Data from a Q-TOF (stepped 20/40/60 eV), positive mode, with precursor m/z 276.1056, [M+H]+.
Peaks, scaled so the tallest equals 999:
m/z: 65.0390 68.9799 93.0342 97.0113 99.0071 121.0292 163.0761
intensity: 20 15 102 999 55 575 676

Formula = C15H17NO2S
Smiles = CC(C)Oc1ccc(C(=O)NCc2cccs2)cc1
